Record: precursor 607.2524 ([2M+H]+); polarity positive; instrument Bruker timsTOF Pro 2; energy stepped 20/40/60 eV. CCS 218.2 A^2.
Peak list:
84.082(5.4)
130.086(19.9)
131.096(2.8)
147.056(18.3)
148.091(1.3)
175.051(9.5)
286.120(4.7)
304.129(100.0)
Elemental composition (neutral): C15H17N3O4. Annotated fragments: 304.129 C15H18N3O4+, 175.051 C9H7N2O2+, 147.056 C8H7N2O+, 130.086 C6H12NO2+, 84.082 C5H10N+. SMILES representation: O=C(O)C1CCCN(C(=O)Cn2c(=O)[nH]c3ccccc32)C1.
